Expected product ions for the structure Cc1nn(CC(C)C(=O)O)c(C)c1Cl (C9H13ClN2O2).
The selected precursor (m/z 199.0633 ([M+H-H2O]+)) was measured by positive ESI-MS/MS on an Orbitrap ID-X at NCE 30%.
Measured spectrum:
41.038 25 C3H5+
69.033 100 C4H5O+
107.000 3
143.037 11 C6H8ClN2+
199.063 7 C9H12ClN2O+
